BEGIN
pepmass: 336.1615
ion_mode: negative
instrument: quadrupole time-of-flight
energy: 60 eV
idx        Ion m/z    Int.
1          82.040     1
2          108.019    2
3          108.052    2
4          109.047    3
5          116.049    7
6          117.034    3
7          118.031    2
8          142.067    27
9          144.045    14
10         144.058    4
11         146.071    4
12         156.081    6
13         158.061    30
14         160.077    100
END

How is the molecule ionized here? [M-H]-. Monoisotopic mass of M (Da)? 337.1689. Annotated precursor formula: C18H23FNO4-. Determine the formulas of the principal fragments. 160.077 C10H10NO-; 158.061 C10H8NO-; 144.058 C10H8O-; 144.045 C9H6NO-; 116.049 C8H6N-. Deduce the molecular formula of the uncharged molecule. C18H24FNO4. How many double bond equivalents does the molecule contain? 7. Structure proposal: CC(Cc1ccccc1F)C(=O)N(CCC(=O)O)CC1CCCO1. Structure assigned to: 3-{2-[(2-fluorophenyl)methyl]-N-[(oxolan-2-yl)methyl]propanamido}propanoic acid.
